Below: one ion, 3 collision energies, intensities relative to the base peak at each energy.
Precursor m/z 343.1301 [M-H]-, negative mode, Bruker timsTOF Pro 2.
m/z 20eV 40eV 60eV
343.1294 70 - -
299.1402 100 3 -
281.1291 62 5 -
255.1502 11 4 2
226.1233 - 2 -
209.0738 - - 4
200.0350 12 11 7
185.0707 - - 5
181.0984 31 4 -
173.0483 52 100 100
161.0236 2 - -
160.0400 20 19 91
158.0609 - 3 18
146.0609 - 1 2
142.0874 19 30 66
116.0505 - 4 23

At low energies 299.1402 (C17H19N2O3-) dominates the spectrum; 173.0483 (C10H7NO2-) does so at high energies.
Question: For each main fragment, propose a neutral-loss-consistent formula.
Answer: 299.1402 C17H19N2O3-, 281.1291 C17H17N2O2-, 255.1502 C16H19N2O-, 200.0350 C11H6NO3-, 181.0984 C9H13N2O2-, 173.0483 C10H7NO2-, 160.0400 C9H6NO2-, 158.0609 C10H8NO-
Question: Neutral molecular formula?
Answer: C18H20N2O5
Question: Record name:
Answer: 3-methyl-1-[2-(5-methyl-1,3-dioxo-2,3-dihydro-1H-isoindol-2-yl)acetyl]piperidine-2-carboxylic acid
Question: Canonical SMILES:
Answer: Cc1ccc2c(c1)C(=O)N(CC(=O)N1CCCC(C)C1C(=O)O)C2=O
